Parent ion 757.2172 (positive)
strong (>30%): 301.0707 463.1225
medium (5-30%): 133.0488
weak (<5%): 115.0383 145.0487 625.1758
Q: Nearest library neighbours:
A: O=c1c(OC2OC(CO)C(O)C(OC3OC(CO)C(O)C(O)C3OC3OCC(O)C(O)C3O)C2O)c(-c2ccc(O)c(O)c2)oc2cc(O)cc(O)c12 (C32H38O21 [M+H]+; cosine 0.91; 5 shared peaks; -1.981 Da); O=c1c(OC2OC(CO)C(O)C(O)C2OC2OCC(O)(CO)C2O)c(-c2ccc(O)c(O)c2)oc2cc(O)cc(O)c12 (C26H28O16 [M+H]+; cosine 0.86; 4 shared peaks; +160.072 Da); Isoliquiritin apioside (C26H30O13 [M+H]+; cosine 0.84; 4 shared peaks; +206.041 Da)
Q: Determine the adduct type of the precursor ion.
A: [M+H]+
Q: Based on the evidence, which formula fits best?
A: C33H40O20
Q: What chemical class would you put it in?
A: Phenylpropanoids and polyketides > Flavonoids
Q: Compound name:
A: Complanatoside b
Q: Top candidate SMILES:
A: COc1cc(O)c2c(=O)c(OC3OC(CO)C(O)C(O)C3OC3OCC(O)(CO)C3O)c(-c3ccc(OC4OC(CO)C(O)C(O)C4O)cc3)oc2c1
Q: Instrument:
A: Orbitrap ID-X
Q: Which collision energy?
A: NCE 15
